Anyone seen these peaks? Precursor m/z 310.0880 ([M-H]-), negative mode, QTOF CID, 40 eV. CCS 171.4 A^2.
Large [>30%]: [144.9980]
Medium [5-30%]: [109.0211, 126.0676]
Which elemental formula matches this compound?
C13H15ClFN5O
Connectivity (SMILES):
COCc1nc2n(n1)CC(Nc1c(F)cncc1Cl)CC2
